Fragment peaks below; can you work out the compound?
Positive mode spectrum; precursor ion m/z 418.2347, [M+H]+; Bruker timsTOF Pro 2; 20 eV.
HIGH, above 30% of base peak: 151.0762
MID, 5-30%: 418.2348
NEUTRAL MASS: 417.2264
PRECURSOR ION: C22H32N3O5+
FRAGMENTS: 151.0762 C9H11O2+
FORMULA: C22H31N3O5
RDBE: 9
GROUPS: methoxy; tertiary amine; benzene ring; piperidine
SMILES: COc1ccc(CN2CCC(OC)(c3nc(C4CCOCC4)no3)CC2)cc1OC
